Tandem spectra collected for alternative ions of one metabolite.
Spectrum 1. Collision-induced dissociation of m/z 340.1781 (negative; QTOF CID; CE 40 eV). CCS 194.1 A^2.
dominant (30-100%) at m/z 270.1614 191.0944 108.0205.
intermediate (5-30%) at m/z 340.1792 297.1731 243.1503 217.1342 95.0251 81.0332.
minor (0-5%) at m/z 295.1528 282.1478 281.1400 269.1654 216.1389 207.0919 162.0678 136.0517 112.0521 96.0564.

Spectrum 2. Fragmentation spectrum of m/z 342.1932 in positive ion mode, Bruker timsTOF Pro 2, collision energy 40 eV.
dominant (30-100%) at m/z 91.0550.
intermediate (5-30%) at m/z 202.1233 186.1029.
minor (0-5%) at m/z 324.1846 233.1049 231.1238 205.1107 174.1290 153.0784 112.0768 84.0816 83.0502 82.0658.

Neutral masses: 341.1854 from 340.1781 as [M-H]-; 341.1859 from 342.1932 as [M+H]+.
Question: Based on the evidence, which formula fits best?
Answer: C18H23N5O2
Question: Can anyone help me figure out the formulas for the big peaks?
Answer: from the [M-H]- precursor, 297.1731 C17H21N4O-, 217.1342 C13H17N2O-, 191.0944 C9H11N4O-, 108.0205 C4H2N3O-, 95.0251 C4H3N2O-
Question: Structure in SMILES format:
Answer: CC1CN(Cc2ccccc2)CC1C(=O)Nc1cnn(CC(N)=O)c1
